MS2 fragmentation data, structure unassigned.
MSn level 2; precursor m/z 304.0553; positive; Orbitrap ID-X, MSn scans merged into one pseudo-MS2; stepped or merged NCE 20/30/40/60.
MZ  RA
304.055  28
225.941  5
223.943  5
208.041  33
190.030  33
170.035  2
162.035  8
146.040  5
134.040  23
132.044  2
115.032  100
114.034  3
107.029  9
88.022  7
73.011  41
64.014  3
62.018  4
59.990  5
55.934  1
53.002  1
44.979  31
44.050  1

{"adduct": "[M+H]+", "formula": "C14H10FN3O2S", "smiles": "n1cc(C)sc1NC(=O)c1c[nH]c2c(F)cccc2c1=O"}
